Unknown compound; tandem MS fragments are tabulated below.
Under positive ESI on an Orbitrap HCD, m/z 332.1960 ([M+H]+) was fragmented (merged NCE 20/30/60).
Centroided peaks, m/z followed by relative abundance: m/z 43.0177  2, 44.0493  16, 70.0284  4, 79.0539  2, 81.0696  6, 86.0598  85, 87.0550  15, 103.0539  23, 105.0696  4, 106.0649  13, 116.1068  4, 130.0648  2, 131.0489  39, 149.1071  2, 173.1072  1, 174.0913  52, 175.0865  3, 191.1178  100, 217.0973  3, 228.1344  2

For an [M+H]+ ion, the uncharged species has mass 332.1960 - 1.0073 = 331.1887 Da.
A 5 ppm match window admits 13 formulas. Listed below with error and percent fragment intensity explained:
C11H22FN9O2 +2.0 ppm, 74%
C18H25N3O3 -2.6 ppm, 100%
C9H27FN7O3P -3.0 ppm, 75%
C11H25N9OS -4.7 ppm, 75%
Record: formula C18H25N3O3; mass accuracy -2.6 ppm; RDBE 8; chosen by fragment support.
Breaking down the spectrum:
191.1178 C11H15N2O+, loss of C7H11NO2
174.0913 C11H12NO+, loss of C7H14N2O2
131.0489 C9H7O+, loss of C9H19N3O2
103.0539 C8H7+, loss of C10H19N3O3
86.0598 C4H8NO+, loss of C14H18N2O2
We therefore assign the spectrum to O=C1CC(c2ccccc2)N(C(=O)NC2CCC(O)CC2)CCN1, a compound of formula C18H25N3O3.
